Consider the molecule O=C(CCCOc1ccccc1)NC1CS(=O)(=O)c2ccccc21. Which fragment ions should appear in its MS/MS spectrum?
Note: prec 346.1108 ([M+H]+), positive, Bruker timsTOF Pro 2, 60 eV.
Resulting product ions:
small (<5%) at m/z 79.0540 [C6H7+] / 95.0494 [C6H7O+] / 111.0263 [C6H7S+] / 115.0551 [C9H7+] / 118.0418 [C8H6O+].
medium (5-30%) at m/z 69.0335 [C4H5O+] / 86.0597 [C4H8NO+] / 91.0546 [C7H7+] / 107.0495 [C7H7O+] / 117.0700 [C9H9+] / 127.0545 [C10H7+] / 167.0154 [C8H7O2S+].
large (>30%) at m/z 77.0382 [C6H5+] / 103.0545 [C8H7+].
CCS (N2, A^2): 185.3
